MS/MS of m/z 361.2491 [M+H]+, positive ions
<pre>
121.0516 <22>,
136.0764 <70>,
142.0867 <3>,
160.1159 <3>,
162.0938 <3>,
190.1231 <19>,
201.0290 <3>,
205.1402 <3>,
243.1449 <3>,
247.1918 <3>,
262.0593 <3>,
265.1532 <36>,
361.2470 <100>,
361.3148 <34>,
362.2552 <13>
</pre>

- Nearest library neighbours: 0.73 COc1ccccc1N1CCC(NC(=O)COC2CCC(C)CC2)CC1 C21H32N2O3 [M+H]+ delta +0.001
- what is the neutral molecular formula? C21H32N2O3
- If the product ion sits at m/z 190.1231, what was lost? C9H17NO2
- In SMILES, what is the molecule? Cc1cccc(CC(=O)N2CC(C)C(C)(CNC(=O)OC(C)(C)C)C2)c1
- Instrument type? Bruker timsTOF Pro 2
- Which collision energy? 20/40/60 eV combined
- CCS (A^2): 282.9
